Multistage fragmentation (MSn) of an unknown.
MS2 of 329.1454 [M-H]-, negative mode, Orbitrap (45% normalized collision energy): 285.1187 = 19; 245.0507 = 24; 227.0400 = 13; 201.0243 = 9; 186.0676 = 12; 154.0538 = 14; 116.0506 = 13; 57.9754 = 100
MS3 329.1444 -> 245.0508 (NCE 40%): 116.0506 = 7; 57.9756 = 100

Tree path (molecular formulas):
C17H21N4OS- -(C6H12)-> C11H9N4OS-
Predicted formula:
C17H22N4OS
Report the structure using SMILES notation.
S(CCCCCC)c1nnc2c(n1)OC(C)Nc1ccccc1-2
